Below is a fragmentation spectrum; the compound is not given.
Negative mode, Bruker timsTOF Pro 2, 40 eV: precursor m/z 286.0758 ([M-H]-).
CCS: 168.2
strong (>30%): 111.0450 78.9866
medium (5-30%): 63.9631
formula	C12H17NO5S
smiles	COCc1ccc(C(=O)NC2(C)CCS(=O)(=O)C2)o1
